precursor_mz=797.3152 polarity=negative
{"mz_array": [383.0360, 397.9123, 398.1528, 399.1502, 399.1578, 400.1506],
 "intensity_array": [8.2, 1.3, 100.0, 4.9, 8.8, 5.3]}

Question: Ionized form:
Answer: [2M-H]-
Question: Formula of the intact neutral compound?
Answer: C21H25N3O3S
Question: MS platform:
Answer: Bruker timsTOF Pro 2
Question: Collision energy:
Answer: 40 eV
Question: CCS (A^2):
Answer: 268.3
